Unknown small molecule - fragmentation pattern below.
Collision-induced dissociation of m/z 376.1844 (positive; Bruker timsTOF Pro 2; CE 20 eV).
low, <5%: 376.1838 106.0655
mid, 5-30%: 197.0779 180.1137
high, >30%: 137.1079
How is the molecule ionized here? [M+H]+. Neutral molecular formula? C20H23F2N3O2. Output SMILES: Cc1ccc(CN(C)C(=O)NC2CCCc3cc(OC(F)F)ccc32)nc1.
